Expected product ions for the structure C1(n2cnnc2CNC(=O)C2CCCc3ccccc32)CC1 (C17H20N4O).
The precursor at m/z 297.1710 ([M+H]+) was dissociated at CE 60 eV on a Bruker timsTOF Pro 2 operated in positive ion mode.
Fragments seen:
# >30%
91.055 [C7H7+] / 131.086 [C10H11+]
# 5-30%
116.062 [C9H8+] / 110.072 [C5H8N3+] / 129.070 [C10H9+] / 115.055 [C9H7+] / 122.072 [C6H8N3+] / 128.063 [C10H8+]
# <5%
97.051 [C3H5N4+] / 139.098 [C6H11N4+] / 103.055 [C8H7+]
